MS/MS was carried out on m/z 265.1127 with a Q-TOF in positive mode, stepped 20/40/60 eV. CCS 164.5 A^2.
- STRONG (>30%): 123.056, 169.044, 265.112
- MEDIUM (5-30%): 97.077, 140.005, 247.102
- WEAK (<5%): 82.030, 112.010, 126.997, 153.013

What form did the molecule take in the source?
[M+H]+
Chemical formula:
C12H16N4OS
Unsaturation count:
7
Compound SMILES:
CCCc1csc(NC(=O)c2cc(C)nn2C)n1
